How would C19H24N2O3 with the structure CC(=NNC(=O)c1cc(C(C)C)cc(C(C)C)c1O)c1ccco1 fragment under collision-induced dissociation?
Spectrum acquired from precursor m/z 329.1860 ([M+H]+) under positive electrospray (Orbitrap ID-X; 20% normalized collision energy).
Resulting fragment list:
108.044	14	C6H6NO+
121.065	4
125.071	54	C6H9N2O+
151.050	25	C7H7N2O2+
205.122	30	C13H17O2+
329.186	100	C19H25N2O3+
